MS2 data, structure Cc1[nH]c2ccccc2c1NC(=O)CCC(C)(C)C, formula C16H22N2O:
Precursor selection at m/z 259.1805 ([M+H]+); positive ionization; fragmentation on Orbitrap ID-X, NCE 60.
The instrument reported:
41.0384 25
43.0541 25
57.0696 150
103.0538 54
120.0804 21
130.0648 999
132.0678 130
147.0913 66
